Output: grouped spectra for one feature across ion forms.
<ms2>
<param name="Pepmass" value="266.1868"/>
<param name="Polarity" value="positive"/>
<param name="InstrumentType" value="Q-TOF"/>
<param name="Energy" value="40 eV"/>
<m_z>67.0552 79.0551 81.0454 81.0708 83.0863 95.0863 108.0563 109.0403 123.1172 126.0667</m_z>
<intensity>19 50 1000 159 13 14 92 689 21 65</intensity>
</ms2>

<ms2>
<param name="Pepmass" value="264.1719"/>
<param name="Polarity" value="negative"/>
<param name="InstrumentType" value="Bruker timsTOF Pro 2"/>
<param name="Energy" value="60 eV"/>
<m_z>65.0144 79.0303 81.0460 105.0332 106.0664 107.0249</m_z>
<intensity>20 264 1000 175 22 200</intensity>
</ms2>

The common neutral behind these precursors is 265.1795 from 266.1868 as [M+H]+, 265.1792 from 264.1719 as [M-H]-.
{"formula": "C14H23N3O2", "fragments": "from the [M+H]+ precursor, 126.0667 C5H8N3O+, 109.0403 C5H5N2O+, 108.0563 C5H6N3+, 81.0708 C6H9+, 81.0454 C4H5N2+", "smiles": "CC(CO)(NC(=O)Cc1ccn[nH]1)C1CCCCC1"}
